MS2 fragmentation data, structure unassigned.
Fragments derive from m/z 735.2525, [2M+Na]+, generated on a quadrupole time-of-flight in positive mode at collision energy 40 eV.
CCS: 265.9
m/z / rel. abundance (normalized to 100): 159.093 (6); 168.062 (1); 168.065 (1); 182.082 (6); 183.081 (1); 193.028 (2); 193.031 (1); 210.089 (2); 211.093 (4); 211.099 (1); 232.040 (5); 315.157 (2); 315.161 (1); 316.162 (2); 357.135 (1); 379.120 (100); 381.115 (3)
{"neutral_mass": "356.1307", "precursor_ion": "C36H40N8NaO4S2+", "fragments": "379.120 C18H20N4NaO2S+", "formula": "C18H20N4O2S", "groups": "sulfone, benzene ring", "smiles": "Cc1ccc(CS(=O)(=O)Cc2nnnn2-c2c(C)cccc2C)cc1"}
